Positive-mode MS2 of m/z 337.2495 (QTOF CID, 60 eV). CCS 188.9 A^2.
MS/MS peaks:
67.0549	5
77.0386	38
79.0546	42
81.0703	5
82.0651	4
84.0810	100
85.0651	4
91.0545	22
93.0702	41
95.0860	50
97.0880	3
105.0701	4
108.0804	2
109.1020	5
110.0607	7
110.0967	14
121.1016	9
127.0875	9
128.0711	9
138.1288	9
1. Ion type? [M+H]+
2. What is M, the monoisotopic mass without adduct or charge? 336.2413
3. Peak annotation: 95.0860 C7H11+; 93.0702 C7H9+; 84.0810 C5H10N+; 79.0546 C6H7+; 77.0386 C6H5+
4. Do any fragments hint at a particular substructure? 84.0810 = tetrahydropyridinium (piperidine type)
5. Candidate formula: C19H32N2O3
6. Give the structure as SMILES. O=C(NC1CCOC2(CCCC2)C1)N1CCC(OC2CCC2)CC1
